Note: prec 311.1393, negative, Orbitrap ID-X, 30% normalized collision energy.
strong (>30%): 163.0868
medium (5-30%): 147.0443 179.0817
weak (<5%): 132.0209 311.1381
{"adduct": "[M-H]-", "fragments": "179.0817 C9H11N2O2-; 163.0868 C9H11N2O-; 147.0443 C9H7O2-", "formula": "C18H20N2O3", "groups": "amide; methoxy; benzene ring", "smiles": "COc1ccc(CC(=O)NNC(=O)CCc2ccccc2)cc1"}
